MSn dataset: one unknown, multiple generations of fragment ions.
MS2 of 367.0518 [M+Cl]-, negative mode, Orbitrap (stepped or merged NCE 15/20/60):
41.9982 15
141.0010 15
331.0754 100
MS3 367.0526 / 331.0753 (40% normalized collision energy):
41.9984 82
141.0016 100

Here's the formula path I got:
C16H16ClN2O4S-, minus ClH gives C16H15N2O4S-
Best-fit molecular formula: C16H16N2O4S. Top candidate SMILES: O=C(NOCc1cccnc1)C1CCS(=O)(=O)c2ccccc21.
